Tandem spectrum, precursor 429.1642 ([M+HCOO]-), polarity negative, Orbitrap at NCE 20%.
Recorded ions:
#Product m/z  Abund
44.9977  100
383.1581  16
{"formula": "C19H23F3N2O3", "fragments": "383.1581 C19H22F3N2O3-", "neutral_losses": "CH2O2 (formic acid from the adduct) to 383.1581", "smiles": "O=C(NC1CCN(C(=O)c2ccccc2C(F)(F)F)CC1)C1CCOCC1"}
